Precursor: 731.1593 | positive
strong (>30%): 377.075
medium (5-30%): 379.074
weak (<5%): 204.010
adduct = [2M+Na]+
formula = C16H16F2N2O3S
instrument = Bruker timsTOF Pro 2
collision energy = 40 eV
ccs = 251.4
